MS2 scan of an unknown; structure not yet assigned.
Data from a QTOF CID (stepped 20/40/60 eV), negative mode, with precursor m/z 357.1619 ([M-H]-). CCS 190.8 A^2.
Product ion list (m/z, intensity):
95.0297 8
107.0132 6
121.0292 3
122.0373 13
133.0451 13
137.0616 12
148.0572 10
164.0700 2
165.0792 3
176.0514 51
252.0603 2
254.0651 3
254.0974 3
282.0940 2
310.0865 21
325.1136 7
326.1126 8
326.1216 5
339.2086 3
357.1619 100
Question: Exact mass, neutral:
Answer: 358.1693
Question: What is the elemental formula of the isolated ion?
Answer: C20H22FN2O3-
Question: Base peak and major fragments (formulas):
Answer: 310.0865 C18H13FNO3-; 176.0514 C10H7FNO-; 148.0572 C9H7FN-; 133.0451 C9H6F-; 122.0373 C7H6O2-
Question: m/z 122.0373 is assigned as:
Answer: C7H6O2-
Question: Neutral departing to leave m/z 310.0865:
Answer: C2H9N
Question: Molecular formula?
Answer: C20H23FN2O3
Question: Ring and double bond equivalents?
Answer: 10
Question: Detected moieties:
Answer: methoxy; urea; benzene ring; aryl fluoride
Question: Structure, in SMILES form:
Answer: N(C)(Cc1ccc(OC)c(OC)c1)C(=O)NC1CC1c1ccc(F)cc1
Question: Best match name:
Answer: 1-[(3,4-dimethoxyphenyl)methyl]-3-[(1R,2S)-2-(4-fluorophenyl)cyclopropyl]-1-methylurea
